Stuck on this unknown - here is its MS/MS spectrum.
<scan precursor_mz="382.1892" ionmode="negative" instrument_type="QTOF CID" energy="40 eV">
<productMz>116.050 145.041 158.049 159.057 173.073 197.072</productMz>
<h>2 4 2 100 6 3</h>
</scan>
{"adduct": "[M-H]-", "formula": "C20H25N5O3", "smiles": "C=C(C)CCC(=O)N1CCOCC1CNC(=O)c1ccccc1-n1ccnn1"}
